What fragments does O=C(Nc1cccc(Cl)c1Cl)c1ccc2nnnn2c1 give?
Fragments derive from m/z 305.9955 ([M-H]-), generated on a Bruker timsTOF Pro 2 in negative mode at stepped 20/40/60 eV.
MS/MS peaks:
MAJOR (above 30% of base peak): m/z 242.0133
MODERATE (5-30%): m/z 91.0309 / 116.0254 / 151.9908 / 191.0022 / 206.0363 / 277.9894 / 305.9967
MINOR (below 5%): m/z 89.0149 / 151.0304 / 159.9726 / 178.0411 / 199.0075
Ion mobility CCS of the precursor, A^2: 161.5
